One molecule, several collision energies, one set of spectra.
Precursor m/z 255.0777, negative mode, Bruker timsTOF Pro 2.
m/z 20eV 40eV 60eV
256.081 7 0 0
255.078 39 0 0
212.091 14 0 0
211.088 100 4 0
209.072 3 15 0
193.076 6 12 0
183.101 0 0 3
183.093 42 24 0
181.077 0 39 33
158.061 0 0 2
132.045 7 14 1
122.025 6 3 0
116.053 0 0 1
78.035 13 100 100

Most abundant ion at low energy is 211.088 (C13H11N2O-); at high energy it is 78.035 (C5H4N-).
1. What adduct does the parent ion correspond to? [M-H]-
2. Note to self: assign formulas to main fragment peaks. 211.088 C13H11N2O-; 209.072 C13H9N2O-; 193.076 C13H9N2-; 183.093 C12H11N2-; 181.077 C12H9N2-; 132.045 C8H6NO-; 78.035 C5H4N-
3. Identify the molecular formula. C14H12N2O3
4. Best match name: 3-methyl-2-(pyridine-4-amido)benzoic acid
5. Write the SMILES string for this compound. Cc1cccc(C(=O)O)c1NC(=O)c1ccncc1
